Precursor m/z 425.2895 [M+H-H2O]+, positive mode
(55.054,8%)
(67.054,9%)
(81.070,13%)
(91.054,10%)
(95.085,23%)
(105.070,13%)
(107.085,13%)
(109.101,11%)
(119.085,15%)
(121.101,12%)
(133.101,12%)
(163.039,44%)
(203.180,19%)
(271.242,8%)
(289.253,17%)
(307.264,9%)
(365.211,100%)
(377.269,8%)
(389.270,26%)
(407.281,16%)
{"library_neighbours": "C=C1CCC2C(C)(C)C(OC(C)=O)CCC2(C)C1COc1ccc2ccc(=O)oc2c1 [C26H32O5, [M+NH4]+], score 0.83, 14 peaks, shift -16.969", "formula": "C24H42O7", "fragments": "407.281 C24H39O5+, 389.270 C24H37O4+, 289.253 C20H33O+, 203.180 C15H23+, 119.085 C9H11+, 107.085 C8H11+, 95.085 C7H11+, 81.070 C6H9+", "class": "Diterpenoids", "smiles": "CC(CCOC(=O)CCC(=O)O)CCC1(C)C(C)CCC2(C)C1CC(O)C(O)C2(C)O", "instrument": "Orbitrap ID-X", "collision_energy": "merged NCE 15/20/60"}
